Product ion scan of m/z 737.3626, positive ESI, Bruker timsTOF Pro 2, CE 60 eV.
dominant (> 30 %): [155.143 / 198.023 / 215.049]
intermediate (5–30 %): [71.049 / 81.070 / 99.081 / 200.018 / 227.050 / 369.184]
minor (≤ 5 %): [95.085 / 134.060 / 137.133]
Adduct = [2M+H]+
Formula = C18H28N2O4S
Smiles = Cc1ccc(C(=O)NCC2CCCOC2C(C)(C)C)cc1S(N)(=O)=O
Name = N-[(2-tert-butyloxan-3-yl)methyl]-4-methyl-3-sulfamoylbenzamide
